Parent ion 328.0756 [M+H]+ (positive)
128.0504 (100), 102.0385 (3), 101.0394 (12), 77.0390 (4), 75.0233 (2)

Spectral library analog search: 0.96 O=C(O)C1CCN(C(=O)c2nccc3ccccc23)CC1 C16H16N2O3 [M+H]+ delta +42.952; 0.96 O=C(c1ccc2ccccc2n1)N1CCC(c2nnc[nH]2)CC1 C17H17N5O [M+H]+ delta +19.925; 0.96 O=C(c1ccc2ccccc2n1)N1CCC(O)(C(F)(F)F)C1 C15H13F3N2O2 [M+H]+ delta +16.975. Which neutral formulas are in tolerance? C11H16F3N3OS2 (-1.1 ppm), C16H13N3O3S (+1.7 ppm), C17H14NO4P (+7.0 ppm), C14H12F3N3OS (+9.2 ppm); 76 CHNOPSFCl formulas within 10 ppm. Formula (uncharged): C16H13N3O3S. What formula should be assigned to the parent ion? C16H14N3O3S+. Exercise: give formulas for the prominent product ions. 128.0504 C9H6N+, 77.0390 C6H5+. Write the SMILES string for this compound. c12ccccc1nc(C(=O)Nc1nc(CC(=O)OC)cs1)cc2. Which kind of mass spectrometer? Bruker timsTOF Pro 2. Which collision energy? 60 eV. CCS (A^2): 175.5.
